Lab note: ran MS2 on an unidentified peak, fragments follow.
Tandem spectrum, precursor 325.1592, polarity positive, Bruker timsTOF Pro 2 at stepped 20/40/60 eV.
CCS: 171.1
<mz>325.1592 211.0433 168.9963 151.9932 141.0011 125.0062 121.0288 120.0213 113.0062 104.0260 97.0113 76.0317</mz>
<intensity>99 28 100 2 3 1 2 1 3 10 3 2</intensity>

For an [M+H]+ ion, the uncharged species has mass 325.1592 - 1.0073 = 324.1519 Da.
39 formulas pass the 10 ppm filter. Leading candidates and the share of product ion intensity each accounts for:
C9H24N8OS2 +1.5 ppm, 86%
C14H18F2N6O +2.8 ppm, 24%
C16H24N2O3S +3.6 ppm, 99%
C14H26F2N2S2 +4.2 ppm, 84%
Fragment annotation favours C16H24N2O3S, with a +3.6 ppm error and RDBE of 6.
Peak-by-peak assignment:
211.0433 C10H11O3S+, loss of C6H14N2
168.9963 C7H5O3S+, loss of C9H20N2
113.0062 C5H5OS+, loss of C11H20N2O2
104.0260 C7H4O+, loss of C9H21N2O2S
97.0113 C5H5S+, loss of C11H20N2O3
Pretty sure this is CCCS(=O)(=O)c1ccccc1C(=O)N1CCN(C)CC1C - formula checks out as C16H24N2O3S.
